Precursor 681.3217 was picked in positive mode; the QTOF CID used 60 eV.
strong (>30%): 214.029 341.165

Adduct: [2M+H]+
Formula: C15H24N4O3S
Smiles: CC(C)CC1CCN(C(=O)c2cc3n(n2)CCN(C)S3(=O)=O)C1
